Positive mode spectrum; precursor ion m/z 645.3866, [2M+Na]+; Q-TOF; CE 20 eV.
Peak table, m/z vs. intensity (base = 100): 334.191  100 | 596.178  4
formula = C19H25N3O
precursor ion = C38H50N6NaO2+
